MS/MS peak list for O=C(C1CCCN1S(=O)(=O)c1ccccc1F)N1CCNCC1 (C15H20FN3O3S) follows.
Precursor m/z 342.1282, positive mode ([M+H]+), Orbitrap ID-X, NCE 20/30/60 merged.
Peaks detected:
high (over 30%): [123.035 158.991 [C6H4FO2S+] 228.049 [C10H11FNO2S+] 342.128 [C15H21FN3O3S+]]
mid (5 to 30%): [93.034 [C6H5O+] 109.028 111.024 113.040 121.040 [C6H5N2O+]]
low (up to 5%): [65.039 [C5H5+] 87.092 [C4H11N2+] 111.044 273.071 [C11H14FN2O3S+]]
